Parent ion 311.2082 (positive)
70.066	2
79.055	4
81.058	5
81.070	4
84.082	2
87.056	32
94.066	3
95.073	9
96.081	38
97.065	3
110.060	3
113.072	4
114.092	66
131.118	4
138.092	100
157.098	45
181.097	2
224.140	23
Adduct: [M+H]+
Candidate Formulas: C15H26N4O3 (+1.4 ppm), C13H31N2O4P (-3.9 ppm), C14H31ClN2O3 (-4.5 ppm), C13H23FN8 (-6.6 ppm); 13 CHNOPSFCl formulas within 10 ppm
Formula: C15H26N4O3
Fragments: 224.140 C11H18N3O2+; 157.098 C7H13N2O2+; 138.092 C8H12NO+; 114.092 C6H12NO+; 96.081 C6H10N+; 95.073 C6H9N+; 87.056 C3H7N2O+; 81.058 C5H7N+
Smiles: Cc1noc(C)c1C(C)CNC(=O)NCCN1CCOCC1
Instrument: Bruker timsTOF Pro 2
Collision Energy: 40 eV
Ccs: 165.5
